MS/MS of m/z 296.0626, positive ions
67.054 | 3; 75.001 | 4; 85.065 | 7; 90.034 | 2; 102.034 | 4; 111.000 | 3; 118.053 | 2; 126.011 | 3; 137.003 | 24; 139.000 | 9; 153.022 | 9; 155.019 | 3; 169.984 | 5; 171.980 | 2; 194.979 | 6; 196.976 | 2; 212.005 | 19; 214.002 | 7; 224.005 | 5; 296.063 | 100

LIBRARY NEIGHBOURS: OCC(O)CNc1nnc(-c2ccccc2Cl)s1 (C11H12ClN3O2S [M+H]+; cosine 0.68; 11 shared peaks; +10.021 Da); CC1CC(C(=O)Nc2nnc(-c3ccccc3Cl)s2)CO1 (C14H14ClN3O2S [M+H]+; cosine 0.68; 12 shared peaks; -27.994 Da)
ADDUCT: [M+H]+
CANDIDATE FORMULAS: C9H15FN3O3PS (-0.9 ppm), C13H14ClN3OS (+2.4 ppm), C8H14FN5O2S2 (-6.7 ppm), C8H14ClF4N3S (+6.8 ppm); 53 CHNOPSFCl formulas within 10 ppm
FORMULA: C13H14ClN3OS
FRAGMENTS: 212.005 C8H7ClN3S+; 194.979 C8H4ClN2S+; 85.065 C5H9O+
SMILES: Clc1ccccc1-c1nnc(NCC2CCCO2)s1
INSTRUMENT: Bruker timsTOF Pro 2
COLLISION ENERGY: 20/40/60 eV combined
CCS: 164.7
